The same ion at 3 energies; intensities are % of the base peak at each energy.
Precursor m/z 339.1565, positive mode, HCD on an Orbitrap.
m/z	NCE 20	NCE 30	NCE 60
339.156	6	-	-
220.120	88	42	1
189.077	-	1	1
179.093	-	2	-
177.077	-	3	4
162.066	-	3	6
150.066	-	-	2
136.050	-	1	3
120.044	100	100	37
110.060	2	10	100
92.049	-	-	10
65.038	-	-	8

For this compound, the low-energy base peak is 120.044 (C7H6NO+) and the high-energy base peak is 110.060 (C6H8NO+).
Q: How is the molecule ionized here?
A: [M+H]+
Q: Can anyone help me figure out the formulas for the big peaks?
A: 220.120 C10H14N5O+; 120.044 C7H6NO+; 110.060 C6H8NO+; 92.049 C6H6N+
Q: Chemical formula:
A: C17H18N6O2
Q: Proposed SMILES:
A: Cc1noc2ncnc(N3CCN(C(=O)Cc4ccccn4)CC3)c12
